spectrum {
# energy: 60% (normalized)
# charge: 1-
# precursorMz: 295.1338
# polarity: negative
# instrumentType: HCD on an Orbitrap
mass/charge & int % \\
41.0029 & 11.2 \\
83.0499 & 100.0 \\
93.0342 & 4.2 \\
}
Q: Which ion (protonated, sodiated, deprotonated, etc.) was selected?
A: [M-H]-
Q: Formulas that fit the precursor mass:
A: C19H20O3 (-0.6 ppm), C14H20F4O2 (+3.8 ppm), C14H29ClS2 (+3.9 ppm); 16 CHNOPSFCl formulas within 5 ppm
Q: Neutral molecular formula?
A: C19H20O3
Q: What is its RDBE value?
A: 10
Q: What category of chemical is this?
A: Diarylheptanoids / Linear diarylheptanoids
Q: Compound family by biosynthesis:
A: Shikimates and Phenylpropanoids; Diarylheptanoids
Q: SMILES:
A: c1(O)ccc(CCC(=O)C=CCCc2ccc(O)cc2)cc1
Q: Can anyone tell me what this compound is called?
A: Platyphyllenone
